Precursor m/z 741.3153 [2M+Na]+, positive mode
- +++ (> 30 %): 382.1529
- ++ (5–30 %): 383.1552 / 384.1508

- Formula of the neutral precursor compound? C14H25N5O4S
- Instrument: Bruker timsTOF Pro 2
- Collision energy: 20 eV
- Collision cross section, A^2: 260.8
